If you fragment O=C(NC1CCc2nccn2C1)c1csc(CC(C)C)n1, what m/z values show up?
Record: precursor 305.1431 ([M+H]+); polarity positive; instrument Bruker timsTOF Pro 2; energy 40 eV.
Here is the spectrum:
strong (>30%): 168.048 121.077 164.083
medium (5-30%): 305.144 142.069 119.061 106.053 139.087
weak (<5%): 186.059 95.061 287.133 140.054 82.053 99.014 81.045 262.089
Collision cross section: 177.5
